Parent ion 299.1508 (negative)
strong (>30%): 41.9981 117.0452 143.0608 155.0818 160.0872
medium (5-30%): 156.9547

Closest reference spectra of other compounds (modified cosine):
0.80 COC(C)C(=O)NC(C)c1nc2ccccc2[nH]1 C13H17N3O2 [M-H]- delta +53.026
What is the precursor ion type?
[M-H]-
Formula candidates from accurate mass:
C13H24ClF3N2 (+0.2 ppm), C16H20N4O2 (-1.8 ppm), C8H22ClFN8O (-2.8 ppm), C13H26F2O3S (+3.3 ppm); 14 CHNOPSFCl formulas within 5 ppm
Composition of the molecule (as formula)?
C16H20N4O2
Marker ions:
41.9981 = cyanate
Structure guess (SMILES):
CC(NC(=O)C1CCN(C)C(=O)C1)c1nc2ccccc2[nH]1
Which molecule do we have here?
N-[(1S)-1-(1H-1,3-benzodiazol-2-yl)ethyl]-1-methyl-2-oxopiperidine-4-carboxamide
MS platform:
Orbitrap ID-X
CE:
60% (normalized)
